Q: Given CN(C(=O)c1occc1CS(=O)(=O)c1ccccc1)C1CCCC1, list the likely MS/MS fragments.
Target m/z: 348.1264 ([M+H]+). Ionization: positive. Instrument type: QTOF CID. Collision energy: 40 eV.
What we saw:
SHORT, 0-5%: 157.0653	185.0602. MEDIUM, 5-30%: 81.0337 [C5H5O+]	125.0060 [C6H5OS+]	206.1179 [C12H16NO2+]. TALL, 30-100%: 109.0288 [C6H5O2+]	138.0555 [C7H8NO2+].
CCS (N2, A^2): 180.4
